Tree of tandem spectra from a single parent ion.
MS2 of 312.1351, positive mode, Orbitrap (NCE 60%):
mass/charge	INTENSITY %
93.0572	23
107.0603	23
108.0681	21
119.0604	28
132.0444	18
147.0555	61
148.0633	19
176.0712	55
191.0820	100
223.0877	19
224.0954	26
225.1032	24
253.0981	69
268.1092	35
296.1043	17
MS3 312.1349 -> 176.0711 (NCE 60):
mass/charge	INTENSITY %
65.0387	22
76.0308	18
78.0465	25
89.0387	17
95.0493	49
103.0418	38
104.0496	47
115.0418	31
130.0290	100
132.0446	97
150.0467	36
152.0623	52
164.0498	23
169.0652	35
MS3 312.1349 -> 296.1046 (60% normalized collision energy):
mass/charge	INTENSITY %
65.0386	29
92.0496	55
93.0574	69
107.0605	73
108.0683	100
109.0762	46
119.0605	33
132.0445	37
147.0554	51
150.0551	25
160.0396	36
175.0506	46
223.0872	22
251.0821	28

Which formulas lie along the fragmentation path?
C17H18N3O3+ -(C7H8N2O)-> C10H10NO2+
C17H18N3O3+ -(CH4)-> C16H14N3O3+
Adduct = [M+H]+
Formula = C17H17N3O3
Name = CFM-2
Smiles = c1cc(N)ccc1C1=NNC(=O)Cc2cc(OC)c(OC)cc21
